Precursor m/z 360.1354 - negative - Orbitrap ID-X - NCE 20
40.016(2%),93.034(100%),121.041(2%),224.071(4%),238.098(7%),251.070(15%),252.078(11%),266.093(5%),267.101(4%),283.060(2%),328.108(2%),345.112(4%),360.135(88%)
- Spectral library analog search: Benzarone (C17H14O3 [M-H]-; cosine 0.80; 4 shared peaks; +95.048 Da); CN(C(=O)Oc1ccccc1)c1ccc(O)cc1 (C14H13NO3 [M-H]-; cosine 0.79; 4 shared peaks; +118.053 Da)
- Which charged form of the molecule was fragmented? [M-H]-
- Possible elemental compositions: C21H19N3O3 (+0.1 ppm), C13H29ClFN3OS2 (+0.6 ppm), C10H24FN5O6S (-1.3 ppm), C18H20FN3O4 (-3.1 ppm), C14H16FN9O2 (+4.4 ppm); 41 CHNOPSFCl formulas within 5 ppm
- Assigned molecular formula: C21H19N3O3
- Fragmentation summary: 266.093 C15H12N3O2-, 252.078 C14H10N3O2-, 238.098 C14H12N3O-, 224.071 C14H10NO2-, 93.034 C6H5O-
- Name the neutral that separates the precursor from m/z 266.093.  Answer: C6H6O
- Structure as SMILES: O(C)c1ccc(C=NNC(=O)c2cccnc2)cc1COc1ccccc1
